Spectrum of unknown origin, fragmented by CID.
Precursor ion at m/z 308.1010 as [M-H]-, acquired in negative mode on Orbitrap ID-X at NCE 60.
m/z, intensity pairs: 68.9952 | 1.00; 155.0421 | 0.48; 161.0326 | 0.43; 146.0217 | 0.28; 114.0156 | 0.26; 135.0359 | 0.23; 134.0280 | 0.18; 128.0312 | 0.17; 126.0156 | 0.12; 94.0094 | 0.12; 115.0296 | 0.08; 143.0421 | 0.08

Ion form [M-H]-; neutral M computed as 308.1010 + 1.0073 = 309.1083.
Accurate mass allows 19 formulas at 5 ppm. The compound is C15H14F3N3O (-2.0 ppm, 9 rings plus double bonds).
Fragment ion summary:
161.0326 C6H4F3N2-, loss of C9H9NO
155.0421 C7H5F2N2-, loss of C8H8FNO
146.0217 C6H3F3N-, loss of C9H10N2O
135.0359 C7H4FN2-, loss of C8H9F2NO
134.0280 C7H3FN2-, loss of C8H10F2NO
128.0312 C6H4F2N-, loss of C9H9FN2O
68.9952 CF3-, loss of C14H13N3O
Fragments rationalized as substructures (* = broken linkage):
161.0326 *Nc1ccc(C(F)(F)F)cn1
146.0217 *c1ccc(C(F)(F)F)cn1
68.9952 *C(F)(F)F
Answer: C15H14F3N3O, O=C(CNc1ccc(C(F)(F)F)cn1)NCc1ccccc1
Caveat: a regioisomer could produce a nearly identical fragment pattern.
